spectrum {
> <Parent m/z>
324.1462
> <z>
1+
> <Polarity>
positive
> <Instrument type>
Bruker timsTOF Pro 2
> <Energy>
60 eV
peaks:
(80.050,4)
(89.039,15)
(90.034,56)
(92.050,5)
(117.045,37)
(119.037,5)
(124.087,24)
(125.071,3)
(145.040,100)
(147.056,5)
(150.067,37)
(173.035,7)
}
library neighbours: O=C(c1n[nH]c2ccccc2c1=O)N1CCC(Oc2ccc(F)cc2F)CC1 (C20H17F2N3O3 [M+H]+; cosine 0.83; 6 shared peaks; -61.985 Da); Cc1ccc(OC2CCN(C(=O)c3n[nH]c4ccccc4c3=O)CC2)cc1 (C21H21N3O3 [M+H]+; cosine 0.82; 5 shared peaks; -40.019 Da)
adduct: [M+H]+
candidate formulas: C11H22ClF4N3O (+0.5 ppm), C17H17N5O2 (+2.2 ppm), C9H18F5N5O2 (+2.7 ppm), C16H22ClN3O2 (-3.5 ppm), C14H21N5O2S (-8.3 ppm); 35 CHNOPSFCl formulas within 10 ppm
formula: C17H17N5O2
precursor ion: C17H18N5O2+
fragments: 173.035 C9H5N2O2+, 150.067 C7H8N3O+, 147.056 C8H7N2O+, 145.040 C8H5N2O+, 124.087 C6H10N3+, 117.045 C7H5N2+, 92.050 C6H6N+, 90.034 C6H4N+
rdbe: 12
groups: amide; benzene ring; pyrazole
smiles: Cn1nc(C2CCC2)cc1NC(=O)c1n[nH]c2ccccc2c1=O
